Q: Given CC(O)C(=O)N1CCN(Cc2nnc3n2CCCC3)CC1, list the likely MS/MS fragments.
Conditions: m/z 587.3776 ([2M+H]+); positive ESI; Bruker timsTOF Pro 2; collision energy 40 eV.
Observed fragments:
STRONG (above 30% of base peak)	171.1132 [C8H15N2O2+] 294.1936 [C14H24N5O2+]
MEDIUM (5-30%)	222.1725 [C11H20N5+]
WEAK (below 5%)	136.0859 [C7H10N3+]
